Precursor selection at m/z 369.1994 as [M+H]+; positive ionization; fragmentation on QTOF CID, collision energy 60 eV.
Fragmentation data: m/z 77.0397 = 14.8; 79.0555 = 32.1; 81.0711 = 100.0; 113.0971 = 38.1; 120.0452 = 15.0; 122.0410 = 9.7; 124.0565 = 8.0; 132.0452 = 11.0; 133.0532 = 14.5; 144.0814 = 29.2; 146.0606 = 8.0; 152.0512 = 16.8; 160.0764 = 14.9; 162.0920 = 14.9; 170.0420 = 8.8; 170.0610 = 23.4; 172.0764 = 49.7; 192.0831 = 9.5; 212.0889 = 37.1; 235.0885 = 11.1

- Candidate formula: C19H26F2N2O3
- Write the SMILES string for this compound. COC1(C(=O)NC2CCN(c3ccccc3OC(F)F)C2)CCCCC1
- State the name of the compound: N-{1-[2-(difluoromethoxy)phenyl]pyrrolidin-3-yl}-1-methoxycyclohexane-1-carboxamide
